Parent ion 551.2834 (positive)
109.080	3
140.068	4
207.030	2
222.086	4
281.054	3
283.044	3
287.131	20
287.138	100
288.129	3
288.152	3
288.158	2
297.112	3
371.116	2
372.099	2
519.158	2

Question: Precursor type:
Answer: [2M+Na]+
Question: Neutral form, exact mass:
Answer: 264.1474
Question: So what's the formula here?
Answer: C14H20N2O3
Question: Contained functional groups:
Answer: amide, pyrrolidine
Question: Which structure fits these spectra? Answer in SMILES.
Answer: Cc1cc(C2CCCN2C(=O)C2CCOC2C)on1
Question: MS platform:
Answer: Bruker timsTOF Pro 2
Question: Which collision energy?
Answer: 20/40/60 eV combined
Question: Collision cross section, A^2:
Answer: 222.8
